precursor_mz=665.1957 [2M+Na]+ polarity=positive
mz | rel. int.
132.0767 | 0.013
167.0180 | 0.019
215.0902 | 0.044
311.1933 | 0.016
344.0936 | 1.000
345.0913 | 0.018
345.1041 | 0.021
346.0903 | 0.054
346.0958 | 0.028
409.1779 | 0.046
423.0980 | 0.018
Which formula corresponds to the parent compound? C16H19NO4S
SMILES: O=C(O)C1C2CCCC2CN1C(=O)c1cc2c(s1)CCOC2
Which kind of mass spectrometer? Bruker timsTOF Pro 2
CE: 40 eV
Collision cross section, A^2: 254.0
